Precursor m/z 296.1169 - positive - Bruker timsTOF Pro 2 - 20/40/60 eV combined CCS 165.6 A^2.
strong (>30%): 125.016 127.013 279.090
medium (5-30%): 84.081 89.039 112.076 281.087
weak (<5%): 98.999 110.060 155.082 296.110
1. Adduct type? [M+H]+
2. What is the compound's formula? C14H18ClN3O2
3. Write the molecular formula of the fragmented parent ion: C14H19ClN3O2+
4. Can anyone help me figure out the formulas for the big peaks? 279.090 C14H16ClN2O2+, 125.016 C7H6Cl+, 112.076 C6H10NO+, 89.039 C7H5+, 84.081 C5H10N+
5. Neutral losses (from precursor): H3N (ammonia) to 279.090
6. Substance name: N3-[(2-chlorophenyl)methyl]piperidine-1,3-dicarboxamide
7. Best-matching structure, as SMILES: c1(CNC(=O)C2CCCN(C(N)=O)C2)ccccc1Cl
